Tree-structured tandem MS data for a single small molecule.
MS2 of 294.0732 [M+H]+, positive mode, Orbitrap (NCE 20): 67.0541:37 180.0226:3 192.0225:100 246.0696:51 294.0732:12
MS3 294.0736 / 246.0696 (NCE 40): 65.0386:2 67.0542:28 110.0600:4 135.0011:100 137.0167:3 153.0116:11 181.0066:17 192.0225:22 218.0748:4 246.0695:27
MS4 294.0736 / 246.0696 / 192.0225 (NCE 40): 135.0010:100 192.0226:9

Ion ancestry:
C13H16N3OS2+, minus CH4S gives C12H12N3OS+, minus C4H6 gives C8H6N3OS+
formula	C13H15N3OS2
smiles	C1CCC(CSC)N1C(=O)c1ncnc2sccc12
